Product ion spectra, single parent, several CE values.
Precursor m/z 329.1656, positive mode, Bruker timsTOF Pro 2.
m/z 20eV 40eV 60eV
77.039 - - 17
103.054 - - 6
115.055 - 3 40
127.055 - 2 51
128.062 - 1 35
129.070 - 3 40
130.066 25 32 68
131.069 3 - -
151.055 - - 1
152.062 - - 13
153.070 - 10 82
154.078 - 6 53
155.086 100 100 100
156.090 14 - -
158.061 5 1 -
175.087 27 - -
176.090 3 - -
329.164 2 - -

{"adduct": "[M+H]+", "fragments": "175.087 C10H11N2O+, 155.086 C12H11+, 154.078 C12H10+, 153.070 C12H9+, 152.062 C12H8+, 130.066 C9H8N+, 129.070 C10H9+, 128.062 C10H8+", "formula": "C22H20N2O", "smiles": "CC(NC(=O)Cc1c[nH]c2ccccc12)c1ccc2ccccc2c1"}
